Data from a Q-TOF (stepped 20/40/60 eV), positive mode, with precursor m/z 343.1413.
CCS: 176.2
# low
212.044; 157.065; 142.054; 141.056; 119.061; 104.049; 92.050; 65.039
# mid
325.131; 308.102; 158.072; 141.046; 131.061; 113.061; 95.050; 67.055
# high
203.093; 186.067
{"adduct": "[M+H]+", "formula": "C17H18N4O4", "groups": "carboxylic acid, amide, benzene ring, pyrazole", "smiles": "NC(=O)c1ccn(-c2ccccc2NC(=O)C2CCC(C(=O)O)C2)n1", "name": "rac-(1R,3S)-3-{[2-(3-carbamoyl-1H-pyrazol-1-yl)phenyl]carbamoyl}cyclopentane-1-carboxylic acid"}
